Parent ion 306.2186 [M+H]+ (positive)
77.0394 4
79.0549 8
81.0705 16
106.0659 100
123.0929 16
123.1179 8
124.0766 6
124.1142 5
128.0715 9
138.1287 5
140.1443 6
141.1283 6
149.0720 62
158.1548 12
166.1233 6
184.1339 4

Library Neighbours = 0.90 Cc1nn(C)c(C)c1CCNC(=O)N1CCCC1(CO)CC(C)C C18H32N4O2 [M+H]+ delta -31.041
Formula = C17H27N3O2
Smiles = c1(CNC(=O)N2CCCC2(CO)CC(C)C)cccc(C)n1
Instrument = Bruker timsTOF Pro 2
Collision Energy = 40 eV
Ccs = 174.3
